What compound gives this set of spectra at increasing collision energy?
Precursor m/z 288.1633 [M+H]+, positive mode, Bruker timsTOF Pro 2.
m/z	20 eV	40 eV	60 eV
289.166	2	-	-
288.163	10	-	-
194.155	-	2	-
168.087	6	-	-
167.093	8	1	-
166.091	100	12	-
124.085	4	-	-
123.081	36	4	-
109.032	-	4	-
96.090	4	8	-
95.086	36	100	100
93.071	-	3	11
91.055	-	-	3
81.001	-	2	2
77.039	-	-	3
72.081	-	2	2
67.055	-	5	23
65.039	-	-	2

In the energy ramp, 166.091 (C6H16NO2S+) starts as the base peak and 95.086 (C7H11+) ends as it.
FRAGMENTS	166.091 C6H16NO2S+; 123.081 C8H11O+; 95.086 C7H11+; 93.071 C7H9+; 67.055 C5H7+
FORMULA	C14H25NO3S
SMILES	CCS(=O)(=O)CC(C)N(C)C(=O)C1CC2CCC1C2
